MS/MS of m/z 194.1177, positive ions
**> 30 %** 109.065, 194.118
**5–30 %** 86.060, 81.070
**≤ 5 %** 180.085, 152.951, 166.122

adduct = [M+H-H2O]+
neutral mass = 211.1208
formula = C11H17NO3
fragments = 109.065 C7H9O+; 86.060 C4H8NO+; 81.070 C6H9+
smiles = O=C(O)C1CCCCC1N1CCCC1=O
instrument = Orbitrap ID-X
collision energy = NCE 20
